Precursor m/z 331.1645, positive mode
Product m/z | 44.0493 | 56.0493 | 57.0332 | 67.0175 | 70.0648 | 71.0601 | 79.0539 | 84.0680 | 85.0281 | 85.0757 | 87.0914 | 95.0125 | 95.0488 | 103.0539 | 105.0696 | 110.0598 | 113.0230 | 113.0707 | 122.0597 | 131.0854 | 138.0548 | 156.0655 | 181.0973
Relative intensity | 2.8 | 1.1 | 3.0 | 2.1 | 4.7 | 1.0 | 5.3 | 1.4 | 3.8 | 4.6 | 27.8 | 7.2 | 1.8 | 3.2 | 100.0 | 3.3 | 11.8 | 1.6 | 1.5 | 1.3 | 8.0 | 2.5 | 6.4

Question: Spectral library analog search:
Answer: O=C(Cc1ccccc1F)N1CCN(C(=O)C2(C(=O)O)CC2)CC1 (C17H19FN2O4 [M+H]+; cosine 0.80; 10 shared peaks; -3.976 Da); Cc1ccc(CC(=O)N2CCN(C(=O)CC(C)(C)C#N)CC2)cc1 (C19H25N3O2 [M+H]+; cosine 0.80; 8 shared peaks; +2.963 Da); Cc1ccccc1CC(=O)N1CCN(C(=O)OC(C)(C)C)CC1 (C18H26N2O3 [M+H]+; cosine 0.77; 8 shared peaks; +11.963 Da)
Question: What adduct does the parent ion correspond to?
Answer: [M+H]+
Question: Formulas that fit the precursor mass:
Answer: C18H22N2O4 (-2.2 ppm), C11H19FN8O3 (+2.4 ppm), C12H27ClN2O6 (+4.4 ppm); 22 CHNOPSFCl formulas within 5 ppm
Question: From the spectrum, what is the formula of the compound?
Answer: C18H22N2O4
Question: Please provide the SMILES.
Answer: Cc1ccc(CC(=O)N2CCN(C(=O)C3CC3C(=O)O)CC2)cc1
Question: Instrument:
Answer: Orbitrap ID-X
Question: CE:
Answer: NCE 60%
